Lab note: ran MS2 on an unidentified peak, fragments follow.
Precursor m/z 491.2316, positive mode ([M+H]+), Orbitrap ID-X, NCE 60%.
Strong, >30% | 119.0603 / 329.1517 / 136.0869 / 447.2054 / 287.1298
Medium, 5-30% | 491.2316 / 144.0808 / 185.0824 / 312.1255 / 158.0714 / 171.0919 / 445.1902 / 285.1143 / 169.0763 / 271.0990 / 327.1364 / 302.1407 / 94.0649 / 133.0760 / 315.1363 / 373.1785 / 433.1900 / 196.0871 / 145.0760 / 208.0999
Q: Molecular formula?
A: C28H26N8O
Q: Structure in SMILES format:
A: Cc1ccc(-c2ncn(-c3ccc(Nc4nccc(-c5cccc(N6CCOCC6)c5)n4)cc3)n2)cn1
